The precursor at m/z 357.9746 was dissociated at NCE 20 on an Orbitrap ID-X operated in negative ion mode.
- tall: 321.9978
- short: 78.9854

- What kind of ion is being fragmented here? [M+Cl]-
- Monoisotopic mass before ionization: 323.0053
- what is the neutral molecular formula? C11H14ClNO4S2
- Observed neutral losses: ClH (hydrogen chloride) to 321.9978
- Annotated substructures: sulfone; sulfonamide; benzene ring; aryl chloride
- SMILES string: CC1(NS(=O)(=O)c2ccc(Cl)cc2)CCS(=O)(=O)C1
- Proper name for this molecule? 4-chloro-N-(3-methyl-1,1-dioxothiolan-3-yl)benzenesulfonamide
